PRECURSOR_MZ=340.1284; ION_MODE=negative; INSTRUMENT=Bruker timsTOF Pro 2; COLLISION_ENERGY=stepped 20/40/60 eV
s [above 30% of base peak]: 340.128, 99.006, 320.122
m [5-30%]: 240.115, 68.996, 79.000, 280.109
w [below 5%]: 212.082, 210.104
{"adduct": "[M-H]-", "neutral_mass": "341.1351", "precursor_ion": "C16H17F3N3O2-", "formula": "C16H18F3N3O2", "rdbe": "8", "groups": "amide; benzene ring; pyrazole; trifluoromethyl", "smiles": "Cc1nn(-c2ccccc2)c(C)c1NC(=O)CCOCC(F)(F)F"}
